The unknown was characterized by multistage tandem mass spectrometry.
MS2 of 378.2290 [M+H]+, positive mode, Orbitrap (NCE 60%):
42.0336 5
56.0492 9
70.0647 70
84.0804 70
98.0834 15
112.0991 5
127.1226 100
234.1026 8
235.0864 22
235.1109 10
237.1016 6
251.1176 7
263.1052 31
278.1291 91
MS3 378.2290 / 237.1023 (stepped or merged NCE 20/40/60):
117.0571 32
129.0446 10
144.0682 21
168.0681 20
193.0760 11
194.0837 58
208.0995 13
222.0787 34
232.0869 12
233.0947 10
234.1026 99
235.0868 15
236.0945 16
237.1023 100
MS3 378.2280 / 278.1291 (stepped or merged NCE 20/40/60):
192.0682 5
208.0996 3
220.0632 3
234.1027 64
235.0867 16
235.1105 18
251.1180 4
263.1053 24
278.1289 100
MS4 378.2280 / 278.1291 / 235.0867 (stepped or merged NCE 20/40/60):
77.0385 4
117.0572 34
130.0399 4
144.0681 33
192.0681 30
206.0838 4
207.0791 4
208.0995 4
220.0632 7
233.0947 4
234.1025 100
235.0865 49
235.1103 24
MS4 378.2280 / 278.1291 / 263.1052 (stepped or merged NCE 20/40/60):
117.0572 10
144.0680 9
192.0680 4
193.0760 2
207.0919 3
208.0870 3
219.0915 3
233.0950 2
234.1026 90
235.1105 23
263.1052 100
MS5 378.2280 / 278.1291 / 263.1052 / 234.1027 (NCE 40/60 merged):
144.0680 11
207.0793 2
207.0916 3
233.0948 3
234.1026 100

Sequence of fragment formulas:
C22H28N5O+, minus C7H15N3 gives C15H13N2O+
C22H28N5O+, minus C5H12N2 gives C17H16N3O+, minus C2H5N gives C15H11N2O+
C22H28N5O+, minus C5H12N2 gives C17H16N3O+, minus CH3 gives C16H13N3O+, minus CHO gives C15H12N3+
Formula: C22H27N5O
Smiles: COc1ccc(-c2nc(NCCN3CCN(C)CC3)c3ccccc3n2)cc1
